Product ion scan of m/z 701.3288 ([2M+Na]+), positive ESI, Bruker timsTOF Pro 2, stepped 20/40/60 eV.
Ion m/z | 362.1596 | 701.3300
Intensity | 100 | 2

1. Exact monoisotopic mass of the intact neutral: 339.1695
2. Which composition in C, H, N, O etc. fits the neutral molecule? C18H21N5O2
